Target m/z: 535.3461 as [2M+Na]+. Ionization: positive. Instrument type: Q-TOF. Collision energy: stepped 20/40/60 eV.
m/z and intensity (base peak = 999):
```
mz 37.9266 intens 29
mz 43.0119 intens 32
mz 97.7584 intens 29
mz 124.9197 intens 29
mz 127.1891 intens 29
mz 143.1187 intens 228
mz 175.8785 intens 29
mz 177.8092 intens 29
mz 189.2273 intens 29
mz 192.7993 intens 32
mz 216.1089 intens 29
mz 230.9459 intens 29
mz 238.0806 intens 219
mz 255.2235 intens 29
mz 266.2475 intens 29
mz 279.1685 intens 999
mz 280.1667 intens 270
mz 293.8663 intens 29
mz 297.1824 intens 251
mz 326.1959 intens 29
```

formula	C13H24N2O3
fragments	279.1685 C13H24N2NaO3+, 143.1187 C7H15N2O+
rdbe	3
groups	ester, methoxy, urea
name	methyl 4-{[cyclohexyl(methyl)carbamoyl]amino}butanoate
smiles	COC(=O)CCCNC(=O)N(C)C1CCCCC1
